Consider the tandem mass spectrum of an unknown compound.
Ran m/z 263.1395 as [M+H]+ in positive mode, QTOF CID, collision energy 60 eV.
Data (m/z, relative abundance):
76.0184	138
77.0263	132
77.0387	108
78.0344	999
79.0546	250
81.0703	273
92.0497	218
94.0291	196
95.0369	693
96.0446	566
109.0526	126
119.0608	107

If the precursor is [M+H]+, then M = 263.1395 - 1.0073 = 262.1322 Da.
The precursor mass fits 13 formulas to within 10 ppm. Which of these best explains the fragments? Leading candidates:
C7H18N8OS -0.8 ppm, 94%
C14H18N2O3 +1.8 ppm, 100%
C8H19N6O2P +5.8 ppm, 94%
C7H15FN8O2 +7.7 ppm, 94%
The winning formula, C14H18N2O3, shows a +1.8 ppm deviation and RDBE 7.
Product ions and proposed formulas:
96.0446 C5H6NO+, loss of C9H13NO2
95.0369 C5H5NO+, loss of C9H14NO2
81.0703 C6H9+, loss of C8H10N2O3
79.0546 C6H7+, loss of C8H12N2O3
78.0344 C5H4N+, loss of C9H15NO3
Candidate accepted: O=C(c1cc[nH]c(=O)c1)N1CCOC2CCCCC21, C14H18N2O3.
